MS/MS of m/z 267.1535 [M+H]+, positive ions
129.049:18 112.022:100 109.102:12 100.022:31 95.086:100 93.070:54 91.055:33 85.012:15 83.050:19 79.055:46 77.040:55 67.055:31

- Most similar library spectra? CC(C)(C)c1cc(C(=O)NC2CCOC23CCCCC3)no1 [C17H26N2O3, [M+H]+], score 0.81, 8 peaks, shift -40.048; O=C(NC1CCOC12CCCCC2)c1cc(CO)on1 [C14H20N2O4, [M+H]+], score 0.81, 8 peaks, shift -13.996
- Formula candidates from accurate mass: C14H22N2OS (+3.5 ppm), C12H24FO3P (+5.7 ppm), C16H20F2O (-7.5 ppm), C16H23ClO (+9.3 ppm); 15 CHNOPSFCl formulas within 10 ppm
- Provide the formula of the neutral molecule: C14H22N2OS
- Predicted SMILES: Cc1ncsc1CNC(C1CCOCC1)C1CC1
- Which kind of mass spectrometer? Bruker timsTOF Pro 2
- Energy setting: 40 eV
